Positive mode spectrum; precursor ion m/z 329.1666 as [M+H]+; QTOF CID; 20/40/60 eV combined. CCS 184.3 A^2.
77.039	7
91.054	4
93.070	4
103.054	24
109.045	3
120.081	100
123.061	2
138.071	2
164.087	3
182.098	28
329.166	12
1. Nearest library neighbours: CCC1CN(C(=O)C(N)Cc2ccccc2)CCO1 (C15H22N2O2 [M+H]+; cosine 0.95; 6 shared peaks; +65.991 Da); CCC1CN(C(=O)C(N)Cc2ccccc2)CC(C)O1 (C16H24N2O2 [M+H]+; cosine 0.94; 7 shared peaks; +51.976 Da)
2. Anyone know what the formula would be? C19H21FN2O2
3. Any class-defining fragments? 120.081 = phenylalanine immonium; 109.045 = fluorobenzyl; 91.054 = benzyl/tropylium; 77.039 = phenyl
4. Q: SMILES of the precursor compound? NC(Cc1ccccc1)C(=O)N1CCOC(c2cccc(F)c2)C1
